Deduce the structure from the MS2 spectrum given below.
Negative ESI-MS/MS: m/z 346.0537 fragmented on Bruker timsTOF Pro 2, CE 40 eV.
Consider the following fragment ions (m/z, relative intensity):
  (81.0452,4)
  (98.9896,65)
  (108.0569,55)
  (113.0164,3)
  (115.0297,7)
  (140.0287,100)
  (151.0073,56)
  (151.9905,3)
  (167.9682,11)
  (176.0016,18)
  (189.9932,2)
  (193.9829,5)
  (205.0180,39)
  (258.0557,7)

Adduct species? [M-H]-. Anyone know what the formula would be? C15H14ClN5OS. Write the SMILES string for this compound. C=CCn1cnnc1SC(C)C(=O)Nc1ccc(C#N)c(Cl)c1.
